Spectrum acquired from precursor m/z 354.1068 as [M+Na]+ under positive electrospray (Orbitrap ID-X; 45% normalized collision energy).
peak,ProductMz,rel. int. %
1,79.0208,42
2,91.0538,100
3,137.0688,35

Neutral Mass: 331.1177
Formula: C11H20F3N3O3S
Smiles: N(C)(C)S(=O)(=O)C1CN(CC(=O)NCC)CC1C(F)(F)F
